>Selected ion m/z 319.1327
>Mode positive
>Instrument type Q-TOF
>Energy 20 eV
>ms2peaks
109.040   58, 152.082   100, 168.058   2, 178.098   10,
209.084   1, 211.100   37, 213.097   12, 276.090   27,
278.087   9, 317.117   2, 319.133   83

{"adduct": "[M+H]+", "formula": "C16H19ClN4O", "smiles": "Cc1[nH]cnc1C(=O)N1CCN(c2cccc(Cl)c2C)CC1", "name": "1-(3-chloro-2-methylphenyl)-4-(5-methyl-1H-imidazole-4-carbonyl)piperazine"}
